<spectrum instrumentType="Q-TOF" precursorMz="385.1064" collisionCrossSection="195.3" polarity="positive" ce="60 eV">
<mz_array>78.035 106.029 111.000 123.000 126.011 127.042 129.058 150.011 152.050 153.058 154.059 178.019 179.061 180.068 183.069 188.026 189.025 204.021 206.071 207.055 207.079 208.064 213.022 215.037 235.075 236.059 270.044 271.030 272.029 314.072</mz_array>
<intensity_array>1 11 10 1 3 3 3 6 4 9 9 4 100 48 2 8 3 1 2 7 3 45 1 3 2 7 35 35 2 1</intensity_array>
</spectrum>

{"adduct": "[M+H]+", "formula": "C19H17ClN4O3", "smiles": "N1(C(=O)c2cc(-c3ccco3)n(-c3ccc(Cl)cc3)n2)CCNC(=O)C1C"}
